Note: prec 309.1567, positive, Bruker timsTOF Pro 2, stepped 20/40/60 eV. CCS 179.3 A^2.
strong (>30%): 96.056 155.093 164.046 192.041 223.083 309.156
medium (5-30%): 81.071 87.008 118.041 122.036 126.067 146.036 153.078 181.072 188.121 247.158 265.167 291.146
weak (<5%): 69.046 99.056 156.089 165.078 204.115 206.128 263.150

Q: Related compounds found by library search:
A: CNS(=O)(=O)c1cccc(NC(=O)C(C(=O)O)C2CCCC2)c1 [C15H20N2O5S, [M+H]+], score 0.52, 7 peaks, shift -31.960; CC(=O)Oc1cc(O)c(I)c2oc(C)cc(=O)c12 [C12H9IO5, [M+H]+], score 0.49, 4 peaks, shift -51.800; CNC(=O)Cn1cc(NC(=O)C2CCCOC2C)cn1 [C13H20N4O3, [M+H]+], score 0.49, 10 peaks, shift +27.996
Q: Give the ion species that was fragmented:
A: [M+H]+
Q: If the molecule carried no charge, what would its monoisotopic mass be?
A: 308.1485
Q: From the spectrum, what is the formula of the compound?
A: C14H20N4O4
Q: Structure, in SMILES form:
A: CNC(=O)Cn1cc(NC(=O)C(C(=O)O)C2CCCC2)cn1
